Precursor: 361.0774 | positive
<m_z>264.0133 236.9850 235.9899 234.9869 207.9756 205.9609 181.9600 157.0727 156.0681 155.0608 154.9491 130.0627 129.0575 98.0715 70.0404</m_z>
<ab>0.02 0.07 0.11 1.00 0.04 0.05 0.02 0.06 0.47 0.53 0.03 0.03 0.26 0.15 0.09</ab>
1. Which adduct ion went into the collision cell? [M+H]+
2. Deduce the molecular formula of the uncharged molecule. C15H17BrN6
3. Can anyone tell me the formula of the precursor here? C15H18BrN6+
4. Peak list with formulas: 234.9869 C10H8BrN2+, 156.0681 C10H8N2+, 155.0608 C10H7N2+
5. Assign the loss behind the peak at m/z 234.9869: C5H10N4
6. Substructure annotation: secondary amine, benzene ring, pyrazole, aryl bromide
7. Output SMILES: c1cc(-n2cc(CNCc3cnnn3CC)cn2)ccc1Br
8. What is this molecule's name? {[1-(4-bromophenyl)-1H-pyrazol-4-yl]methyl}[(1-ethyl-1H-1,2,3-triazol-5-yl)methyl]amine
9. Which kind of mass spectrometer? Bruker timsTOF Pro 2
10. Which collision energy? 40 eV
11. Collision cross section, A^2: 185.4
